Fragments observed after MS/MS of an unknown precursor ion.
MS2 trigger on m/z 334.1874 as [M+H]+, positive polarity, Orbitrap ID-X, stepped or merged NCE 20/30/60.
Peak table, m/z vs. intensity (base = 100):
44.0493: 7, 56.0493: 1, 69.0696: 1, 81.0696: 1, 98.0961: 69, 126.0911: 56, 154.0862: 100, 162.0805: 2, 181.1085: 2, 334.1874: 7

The [M+H]+ assignment implies a neutral mass of 334.1874 - 1.0073 = 333.1801 Da.
Formula: C16H23N5O3, +0.1 ppm, RDBE 8 (one of 13 candidates at 5 ppm).
What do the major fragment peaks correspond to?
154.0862 C8H12NO2+, loss of C8H12N4O
126.0911 C7H12NO+, loss of C9H12N4O2
98.0961 C6H12N+, loss of C10H12N4O3
44.0493 C2H6N+, loss of C14H18N4O3
Substructure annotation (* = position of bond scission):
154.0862 *C(=O)CN1CCCCCC1=O
126.0911 *CN1CCCCCC1=O
Everything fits O=C(CN1CCCCCC1=O)NC1CCN(c2ncc[nH]c2=O)C1, a C16H23N5O3 molecule.
